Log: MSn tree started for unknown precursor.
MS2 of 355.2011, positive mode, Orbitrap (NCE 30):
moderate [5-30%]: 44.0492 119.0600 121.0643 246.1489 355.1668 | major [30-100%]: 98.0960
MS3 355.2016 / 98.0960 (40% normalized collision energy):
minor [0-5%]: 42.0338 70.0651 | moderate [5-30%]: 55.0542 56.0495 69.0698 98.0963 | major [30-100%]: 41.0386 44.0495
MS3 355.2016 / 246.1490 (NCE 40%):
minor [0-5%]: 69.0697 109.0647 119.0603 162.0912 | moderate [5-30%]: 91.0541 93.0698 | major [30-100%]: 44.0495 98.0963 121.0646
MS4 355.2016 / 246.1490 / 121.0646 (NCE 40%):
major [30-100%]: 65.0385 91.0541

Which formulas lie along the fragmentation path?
C21H27N2O3+, minus C15H15NO3 gives C6H12N+
C21H27N2O3+, minus C6H7NO gives C15H20NO2+, minus C7H11NO gives C8H9O+
Question: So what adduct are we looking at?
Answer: [M+H]+
Question: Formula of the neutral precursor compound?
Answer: C21H26N2O3
Question: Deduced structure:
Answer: COc1ccccc1CC(=O)N1CCCC(COc2cccc(C)n2)C1
